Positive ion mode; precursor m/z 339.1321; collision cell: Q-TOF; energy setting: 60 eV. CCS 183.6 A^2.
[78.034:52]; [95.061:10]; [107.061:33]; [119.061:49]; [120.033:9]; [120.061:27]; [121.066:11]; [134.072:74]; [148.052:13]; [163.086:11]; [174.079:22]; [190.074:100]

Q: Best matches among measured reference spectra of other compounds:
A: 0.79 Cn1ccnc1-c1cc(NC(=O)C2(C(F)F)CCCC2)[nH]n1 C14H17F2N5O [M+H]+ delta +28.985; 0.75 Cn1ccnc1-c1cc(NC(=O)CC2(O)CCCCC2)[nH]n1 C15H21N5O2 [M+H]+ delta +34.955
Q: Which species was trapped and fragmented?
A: [M+H]+
Q: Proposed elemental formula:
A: C15H14N8O2
Q: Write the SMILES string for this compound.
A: Cn1ccnc1-c1cc(NC(=O)Cn2nc3ccccn3c2=O)[nH]n1
